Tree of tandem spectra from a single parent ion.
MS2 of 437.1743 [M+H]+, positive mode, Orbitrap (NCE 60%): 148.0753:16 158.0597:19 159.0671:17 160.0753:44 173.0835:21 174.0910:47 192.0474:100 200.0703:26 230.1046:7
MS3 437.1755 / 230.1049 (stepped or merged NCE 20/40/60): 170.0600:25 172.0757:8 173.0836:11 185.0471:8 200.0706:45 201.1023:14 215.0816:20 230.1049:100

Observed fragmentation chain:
C22H25N6O2S+, minus C9H11N4S gives C13H14N2O2+
FORMULA: C22H24N6O2S
SMILES: CCc1ccccc1-n1nnnc1SCC(=O)NCCc1c[nH]c2cc(OC)ccc12
